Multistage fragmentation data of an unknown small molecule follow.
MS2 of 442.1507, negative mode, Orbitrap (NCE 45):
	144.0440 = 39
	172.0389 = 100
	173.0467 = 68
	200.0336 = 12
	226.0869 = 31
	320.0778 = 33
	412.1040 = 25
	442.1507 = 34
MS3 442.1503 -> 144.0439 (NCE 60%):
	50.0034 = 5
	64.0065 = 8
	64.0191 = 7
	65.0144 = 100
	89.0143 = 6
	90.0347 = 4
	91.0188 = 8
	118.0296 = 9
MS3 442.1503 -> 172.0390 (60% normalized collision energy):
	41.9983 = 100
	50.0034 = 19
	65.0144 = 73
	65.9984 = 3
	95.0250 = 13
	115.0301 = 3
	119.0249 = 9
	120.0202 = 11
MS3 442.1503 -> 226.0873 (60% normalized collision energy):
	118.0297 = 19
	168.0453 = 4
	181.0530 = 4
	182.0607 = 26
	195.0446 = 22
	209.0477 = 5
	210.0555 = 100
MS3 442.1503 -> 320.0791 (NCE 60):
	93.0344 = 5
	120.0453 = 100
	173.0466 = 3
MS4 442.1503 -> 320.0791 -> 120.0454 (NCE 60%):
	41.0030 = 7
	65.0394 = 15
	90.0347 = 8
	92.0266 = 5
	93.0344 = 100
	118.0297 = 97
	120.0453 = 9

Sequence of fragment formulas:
C24H20N5O4- -(C17H16NO4)-> C7H4N4-
C24H20N5O4- -(C16H16NO3)-> C8H4N4O-
C24H20N5O4- -(C10H8N4O2)-> C14H12NO2-
C24H20N5O4- -(C8H10O)-> C16H10N5O3-
Adduct: [M-H]-
Formula: C24H21N5O4
Class: Benzenoids > Benzene and substituted derivatives > Diphenylmethanes
Smiles: COc1ccc(C(NC(=O)c2cnc(-c3cccnn3)[nH]c2=O)c2ccc(OC)cc2)cc1
